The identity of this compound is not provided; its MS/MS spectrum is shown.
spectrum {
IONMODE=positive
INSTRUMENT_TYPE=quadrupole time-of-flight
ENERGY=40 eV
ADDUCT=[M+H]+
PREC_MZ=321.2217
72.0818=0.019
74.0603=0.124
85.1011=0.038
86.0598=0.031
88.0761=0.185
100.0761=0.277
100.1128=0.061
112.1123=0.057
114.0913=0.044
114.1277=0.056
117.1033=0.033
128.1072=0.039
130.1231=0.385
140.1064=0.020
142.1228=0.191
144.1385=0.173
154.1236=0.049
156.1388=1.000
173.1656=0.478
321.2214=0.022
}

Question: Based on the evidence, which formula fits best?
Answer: C15H32N2O3S
Question: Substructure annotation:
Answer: tertiary amine, sulfonamide, morpholine
Question: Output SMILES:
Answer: C(NS(=O)(=O)C(CC)CCC)C1CN(CC(C)C)CCO1
